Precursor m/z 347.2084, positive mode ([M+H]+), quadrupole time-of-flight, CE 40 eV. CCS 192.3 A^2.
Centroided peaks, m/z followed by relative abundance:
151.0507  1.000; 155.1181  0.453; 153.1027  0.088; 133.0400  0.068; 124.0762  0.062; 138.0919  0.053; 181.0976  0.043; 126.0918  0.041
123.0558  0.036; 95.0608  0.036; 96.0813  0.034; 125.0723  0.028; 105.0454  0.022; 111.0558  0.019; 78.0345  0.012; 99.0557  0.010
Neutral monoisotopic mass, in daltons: 346.2005
Formula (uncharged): C18H26N4O3
Elemental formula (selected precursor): C18H27N4O3+
Which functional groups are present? lactam; urea; pyridine; piperidine
Which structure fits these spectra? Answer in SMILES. Cc1cnc(OC(C)C)c(NC(=O)N2CCCC3C(=O)N(C)CC32)c1
